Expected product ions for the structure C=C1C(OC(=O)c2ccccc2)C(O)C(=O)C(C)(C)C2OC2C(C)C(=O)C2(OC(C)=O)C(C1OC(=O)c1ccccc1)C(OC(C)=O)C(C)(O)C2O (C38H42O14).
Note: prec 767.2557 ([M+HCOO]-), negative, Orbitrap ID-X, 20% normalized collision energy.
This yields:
strong (>30%): 121.029
medium (5-30%): 357.133
weak (<5%): 59.013 339.123 417.155
